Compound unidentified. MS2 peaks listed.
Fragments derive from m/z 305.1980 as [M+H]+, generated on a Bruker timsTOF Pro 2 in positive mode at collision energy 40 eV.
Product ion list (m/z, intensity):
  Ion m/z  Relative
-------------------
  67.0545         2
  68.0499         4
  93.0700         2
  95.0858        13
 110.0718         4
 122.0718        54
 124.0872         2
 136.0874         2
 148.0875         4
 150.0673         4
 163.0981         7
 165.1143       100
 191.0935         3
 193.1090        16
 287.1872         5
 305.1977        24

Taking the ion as [M+H]+, the neutral mass is 305.1980 - 1.0073 = 304.1907 Da.
Candidates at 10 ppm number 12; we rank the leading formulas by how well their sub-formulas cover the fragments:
C16H24N4O2 +2.6 ppm, 100%
C14H29N2O3P -2.8 ppm, 100%
C15H29ClN2O2 -3.4 ppm, 99%
Equal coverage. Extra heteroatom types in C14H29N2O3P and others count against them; C16H24N4O2 stands (+2.6 ppm, RDBE 7).
Consistent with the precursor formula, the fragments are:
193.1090 C9H13N4O+, loss of C7H12O
165.1143 C8H13N4+, loss of C8H12O2
163.0981 C8H11N4+, loss of C8H14O2
122.0718 C6H8N3+, loss of C10H17NO2
95.0858 C7H11+, loss of C9H14N4O2
Which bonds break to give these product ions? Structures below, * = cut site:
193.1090 *C(=O)N1CCn2c(nnc2C2CC2)C1
165.1143 *N1CCn2c(nnc2C2CC2)C1
163.0981 *N1CCn2c(nnc2C2CC2)C1
95.0858 *C(*)C1CCCCC1
This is 2-cyclohexyl-1-{3-cyclopropyl-5H,6H,7H,8H-[1,2,4]triazolo[4,3-a]pyrazin-7-yl}-2-hydroxyethan-1-one (C16H24N4O2): O=C(C(O)C1CCCCC1)N1CCn2c(nnc2C2CC2)C1
